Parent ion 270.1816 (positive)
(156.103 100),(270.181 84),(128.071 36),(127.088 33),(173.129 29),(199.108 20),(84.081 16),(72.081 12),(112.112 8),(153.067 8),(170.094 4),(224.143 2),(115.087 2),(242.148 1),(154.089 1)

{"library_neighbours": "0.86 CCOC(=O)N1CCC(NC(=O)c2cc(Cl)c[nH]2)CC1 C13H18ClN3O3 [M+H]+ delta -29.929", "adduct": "[M+H]+", "neutral_mass": "269.1739", "formula": "C13H23N3O3", "precursor_ion": "C13H24N3O3+", "fragments": "199.108 C9H15N2O3+; 173.129 C8H17N2O2+; 156.103 C8H14NO2+; 128.071 C6H10NO2+; 127.088 C6H11N2O+; 112.112 C7H14N+; 84.081 C5H10N+; 72.081 C4H10N+", "smiles": "CCOC(=O)N1CCC(NC(=O)NCC2CC2)CC1", "instrument": "Bruker timsTOF Pro 2", "collision_energy": "20 eV", "ccs": "166.4"}
